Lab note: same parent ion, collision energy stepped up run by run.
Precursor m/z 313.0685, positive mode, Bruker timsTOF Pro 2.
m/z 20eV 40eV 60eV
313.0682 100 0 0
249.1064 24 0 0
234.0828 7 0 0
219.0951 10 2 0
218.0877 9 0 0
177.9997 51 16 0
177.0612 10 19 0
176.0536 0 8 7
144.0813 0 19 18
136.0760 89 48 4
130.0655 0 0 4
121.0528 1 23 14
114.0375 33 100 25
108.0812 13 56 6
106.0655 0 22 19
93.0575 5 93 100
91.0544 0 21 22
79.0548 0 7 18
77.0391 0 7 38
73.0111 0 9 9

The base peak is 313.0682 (C13H17N2O3S2+) when the collision energy is low and 93.0575 (C6H7N+) when it is high.
Q: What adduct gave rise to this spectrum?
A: [M+H]+
Q: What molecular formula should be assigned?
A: C13H16N2O3S2
Q: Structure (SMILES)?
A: c1(C)nc(C)sc1S(=O)(=O)Nc1ccc(C)cc1OC
